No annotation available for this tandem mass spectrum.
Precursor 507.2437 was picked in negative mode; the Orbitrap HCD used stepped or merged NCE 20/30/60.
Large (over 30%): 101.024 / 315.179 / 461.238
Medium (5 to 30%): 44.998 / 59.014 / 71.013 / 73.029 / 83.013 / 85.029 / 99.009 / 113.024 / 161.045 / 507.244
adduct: [M+HCOO]-
formula: C22H38O10
class: Lipids and lipid-like molecules / Prenol lipids
smiles: CC1OC(OCC2OC(OCC3CCC4CC3C4(C)C)C(O)C(O)C2O)C(O)C(O)C1O
